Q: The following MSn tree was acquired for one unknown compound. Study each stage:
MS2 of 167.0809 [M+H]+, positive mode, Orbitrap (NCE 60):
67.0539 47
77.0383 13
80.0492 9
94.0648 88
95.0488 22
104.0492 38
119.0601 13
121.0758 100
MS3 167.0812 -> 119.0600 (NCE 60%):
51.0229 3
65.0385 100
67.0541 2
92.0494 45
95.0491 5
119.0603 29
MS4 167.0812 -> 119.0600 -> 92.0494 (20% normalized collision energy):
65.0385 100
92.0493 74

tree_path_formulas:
C8H11N2O2+ -(CH4O2)-> C7H7N2+ -(CHN)-> C6H6N+
1. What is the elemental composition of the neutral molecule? C8H10N2O2
2. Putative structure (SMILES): C1Cc2[nH]cnc2C(C(=O)O)C1
